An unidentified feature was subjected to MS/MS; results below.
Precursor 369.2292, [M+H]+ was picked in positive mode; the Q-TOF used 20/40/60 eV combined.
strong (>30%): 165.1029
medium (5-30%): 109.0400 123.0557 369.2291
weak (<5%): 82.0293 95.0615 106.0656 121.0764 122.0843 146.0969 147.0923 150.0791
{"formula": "C21H28N4O2", "smiles": "CN(C(=O)c1cn(C)nc1C(C)(C)C)C1CCCN(c2ccccc2)C1=O", "name": "3-tert-butyl-N,1-dimethyl-N-(2-oxo-1-phenylpiperidin-3-yl)-1H-pyrazole-4-carboxamide"}
